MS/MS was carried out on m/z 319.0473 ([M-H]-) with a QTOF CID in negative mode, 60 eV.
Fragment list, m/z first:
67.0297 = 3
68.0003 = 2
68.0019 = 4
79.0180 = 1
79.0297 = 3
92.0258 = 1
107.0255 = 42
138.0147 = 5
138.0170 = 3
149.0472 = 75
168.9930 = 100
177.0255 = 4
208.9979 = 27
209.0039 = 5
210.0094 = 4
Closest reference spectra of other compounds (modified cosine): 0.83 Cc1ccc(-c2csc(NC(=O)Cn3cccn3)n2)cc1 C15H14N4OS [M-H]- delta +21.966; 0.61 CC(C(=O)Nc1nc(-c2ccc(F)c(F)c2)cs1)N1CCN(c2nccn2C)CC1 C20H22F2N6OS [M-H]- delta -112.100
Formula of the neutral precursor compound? C14H10F2N4OS
Functional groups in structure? amide; benzene ring; pyrazole; thiazole; aryl fluoride
Predicted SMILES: O=C(Cn1cccn1)Nc1nc(-c2ccc(F)c(F)c2)cs1
